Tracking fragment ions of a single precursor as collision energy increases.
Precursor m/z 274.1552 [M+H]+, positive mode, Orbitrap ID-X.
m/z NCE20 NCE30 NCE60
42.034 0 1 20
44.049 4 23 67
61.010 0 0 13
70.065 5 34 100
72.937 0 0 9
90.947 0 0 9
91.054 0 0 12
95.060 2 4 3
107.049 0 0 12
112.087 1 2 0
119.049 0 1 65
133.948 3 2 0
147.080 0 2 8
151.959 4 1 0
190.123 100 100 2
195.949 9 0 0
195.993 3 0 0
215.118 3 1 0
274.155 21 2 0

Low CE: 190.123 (C12H16NO+) most intense. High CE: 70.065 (C4H8N+) most intense.
Fragments: 190.123 C12H16NO+, 119.049 C8H7O+, 107.049 C7H7O+, 91.054 C7H7+, 70.065 C4H8N+, 44.049 C2H6N+, 42.034 C2H4N+
Formula: C15H19N3O2
Name: 4-{1-[(5-methyl-1,2,4-oxadiazol-3-yl)methyl]piperidin-4-yl}phenol
Smiles: Cc1nc(CN2CCC(c3ccc(O)cc3)CC2)no1
